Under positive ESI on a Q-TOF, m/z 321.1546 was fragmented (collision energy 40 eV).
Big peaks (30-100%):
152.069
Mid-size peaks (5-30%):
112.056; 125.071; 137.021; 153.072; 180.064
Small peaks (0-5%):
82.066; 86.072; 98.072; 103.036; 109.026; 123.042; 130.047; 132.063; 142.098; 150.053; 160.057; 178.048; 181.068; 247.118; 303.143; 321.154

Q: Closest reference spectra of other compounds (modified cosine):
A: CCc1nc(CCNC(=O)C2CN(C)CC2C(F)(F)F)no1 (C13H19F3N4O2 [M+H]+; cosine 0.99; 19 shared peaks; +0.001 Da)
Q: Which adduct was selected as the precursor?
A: [M+NH4]+
Q: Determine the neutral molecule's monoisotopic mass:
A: 303.1219
Q: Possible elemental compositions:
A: C15H20ClF2NO (+2.1 ppm), C15H17N3O4 (-3.7 ppm), C8H22N3O7P (+4.1 ppm), C10H20F3N3O2S (-6.8 ppm), C8H17ClF3N7 (+7.2 ppm); 35 CHNOPSFCl formulas within 10 ppm
Q: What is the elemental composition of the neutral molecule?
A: C15H17N3O4
Q: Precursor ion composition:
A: C15H21N4O4+
Q: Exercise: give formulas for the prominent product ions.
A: 180.064 C9H10NO3+, 152.069 C8H10NO2+, 150.053 C8H8NO2+, 137.021 C7H5O3+, 125.071 C6H9N2O+, 109.026 C6H5O2+, 98.072 C4H8N3+
Q: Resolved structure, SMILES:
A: CCn1ccc(CC(=O)Nc2ccc(C(=O)O)c(OC)c2)n1
